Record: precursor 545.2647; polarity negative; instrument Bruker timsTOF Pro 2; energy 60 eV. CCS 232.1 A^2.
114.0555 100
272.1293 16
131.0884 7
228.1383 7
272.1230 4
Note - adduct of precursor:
[2M-H]-
Formula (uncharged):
C16H19NO3
MS2 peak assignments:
272.1293 C16H18NO3-; 131.0884 C10H11-; 114.0555 C5H8NO2-
Propose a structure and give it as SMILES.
O=C(O)C1CCN(C(=O)C2CCCc3ccccc32)C1
Which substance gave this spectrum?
1-(1,2,3,4-tetrahydronaphthalene-1-carbonyl)pyrrolidine-3-carboxylic acid
